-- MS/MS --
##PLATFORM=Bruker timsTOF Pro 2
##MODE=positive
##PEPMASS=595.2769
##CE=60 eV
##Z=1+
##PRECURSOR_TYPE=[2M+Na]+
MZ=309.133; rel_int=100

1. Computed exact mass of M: 286.1430
2. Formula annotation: C15H18N4O2
3. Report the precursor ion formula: C30H36N8NaO4+
4. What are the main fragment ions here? 309.133 C15H18N4NaO2+
